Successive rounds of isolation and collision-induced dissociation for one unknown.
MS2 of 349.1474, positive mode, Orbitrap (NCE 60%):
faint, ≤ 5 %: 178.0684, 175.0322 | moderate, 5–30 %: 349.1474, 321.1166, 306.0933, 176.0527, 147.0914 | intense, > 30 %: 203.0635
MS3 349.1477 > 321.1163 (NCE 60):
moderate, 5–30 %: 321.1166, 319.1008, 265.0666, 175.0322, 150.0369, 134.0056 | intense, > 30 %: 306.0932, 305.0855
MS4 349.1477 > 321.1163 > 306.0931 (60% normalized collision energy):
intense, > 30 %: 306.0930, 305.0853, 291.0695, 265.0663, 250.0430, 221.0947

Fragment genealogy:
C20H21N4S+ -(C2H4)-> C18H17N4S+ -(CH3)-> C17H14N4S+
{"adduct": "[M+H]+", "formula": "C20H20N4S", "smiles": "Cc1nc(-n2cnc3cc(C)c(C)cc32)c2c3c(sc2n1)CCCC3"}
